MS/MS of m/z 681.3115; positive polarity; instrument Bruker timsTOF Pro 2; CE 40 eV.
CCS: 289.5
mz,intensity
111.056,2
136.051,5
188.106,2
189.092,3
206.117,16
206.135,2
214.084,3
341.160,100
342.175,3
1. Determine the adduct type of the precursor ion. [2M+H]+
2. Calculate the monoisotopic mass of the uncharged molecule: 340.1535
3. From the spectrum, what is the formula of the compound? C18H20N4O3
4. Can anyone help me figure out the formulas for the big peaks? 341.160 C18H21N4O3+; 206.117 C12H16NO2+; 189.092 C12H13O2+; 136.051 C6H6N3O+
5. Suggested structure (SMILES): Cc1nnccc1NC(=O)N1CCC(c2ccccc2C(=O)O)CC1
6. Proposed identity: 2-{1-[(3-methylpyridazin-4-yl)carbamoyl]piperidin-4-yl}benzoic acid
